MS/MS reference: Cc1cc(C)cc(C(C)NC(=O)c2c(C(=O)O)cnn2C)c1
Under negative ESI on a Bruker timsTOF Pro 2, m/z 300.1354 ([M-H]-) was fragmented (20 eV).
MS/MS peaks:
+++ over 30%: m/z 256.1457	300.1352
++ 5 to 30%: m/z 81.0452	174.0922
+ up to 5%: m/z 146.0976
CCS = 178.8
